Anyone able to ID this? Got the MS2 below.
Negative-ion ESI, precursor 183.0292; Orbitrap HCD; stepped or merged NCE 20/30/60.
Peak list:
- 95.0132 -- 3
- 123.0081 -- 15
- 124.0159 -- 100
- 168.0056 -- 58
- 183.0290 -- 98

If [M-H]- is correct, the neutral compound is 183.0292 + 1.0073 = 184.0365 Da.
How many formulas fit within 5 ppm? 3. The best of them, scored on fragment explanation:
C6H10F2O2S -2.6 ppm, 98%
C9H9FOS +3.6 ppm, 0%
C8H8O5 -3.8 ppm, 100%
Fragment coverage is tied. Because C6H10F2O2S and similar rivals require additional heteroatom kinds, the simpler C8H8O5 is chosen (-3.8 ppm; RDBE 5).
Fragment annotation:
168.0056 C7H4O5-, loss of a methyl radical (CH3)
124.0159 C6H4O3-, loss of C2H3O2
123.0081 C6H3O3-, loss of C2H4O2
95.0132 C5H3O2-, loss of C3H4O3
Classification: Benzenoids / Benzene and substituted derivatives
Here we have 2,3-Dihydroxy-4-methoxybenzoic acid, C8H8O5, whose SMILES is COc1ccc(C(=O)O)c(O)c1O.
